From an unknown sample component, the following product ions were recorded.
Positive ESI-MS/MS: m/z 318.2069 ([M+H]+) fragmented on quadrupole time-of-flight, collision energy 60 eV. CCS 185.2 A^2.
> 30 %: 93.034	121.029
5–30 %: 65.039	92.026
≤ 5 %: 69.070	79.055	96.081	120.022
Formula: C19H27NO3
Smiles: COCC1CCN(C(=O)c2cccc(OCC=C(C)C)c2)CC1
